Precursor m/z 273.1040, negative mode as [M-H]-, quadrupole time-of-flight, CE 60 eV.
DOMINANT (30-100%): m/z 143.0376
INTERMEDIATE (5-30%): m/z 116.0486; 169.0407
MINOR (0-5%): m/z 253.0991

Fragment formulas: 253.0991 C15H13N2O2-; 169.0407 C10H5N2O-; 143.0376 C9H5NO-
Which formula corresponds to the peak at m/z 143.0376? C9H5NO-
Parent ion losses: FH (hydrogen fluoride) to 253.0991
Anyone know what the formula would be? C15H15FN2O2
SMILES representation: O=C(c1c[nH]c(=O)c2ccccc12)N1CCCC(F)C1
